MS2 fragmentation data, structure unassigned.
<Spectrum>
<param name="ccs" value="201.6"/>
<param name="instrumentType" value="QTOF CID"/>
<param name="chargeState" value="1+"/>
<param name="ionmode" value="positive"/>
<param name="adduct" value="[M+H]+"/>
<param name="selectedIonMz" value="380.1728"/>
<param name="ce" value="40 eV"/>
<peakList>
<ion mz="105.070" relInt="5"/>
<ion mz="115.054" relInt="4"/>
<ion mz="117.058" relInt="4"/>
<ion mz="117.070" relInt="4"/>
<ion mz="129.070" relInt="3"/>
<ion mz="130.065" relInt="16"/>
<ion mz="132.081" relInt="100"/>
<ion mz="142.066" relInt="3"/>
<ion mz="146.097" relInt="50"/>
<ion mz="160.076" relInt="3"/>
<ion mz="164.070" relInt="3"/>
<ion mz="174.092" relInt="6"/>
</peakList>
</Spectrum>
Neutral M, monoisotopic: 379.1644. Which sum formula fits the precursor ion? C20H22N5O3+. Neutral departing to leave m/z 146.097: C10H10N4O3. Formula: C20H21N5O3. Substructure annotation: amide, methoxy, benzene ring. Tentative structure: COc1ccc(-c2nnn(CC(=O)N3CCc4ccccc4C3)n2)cc1OC.
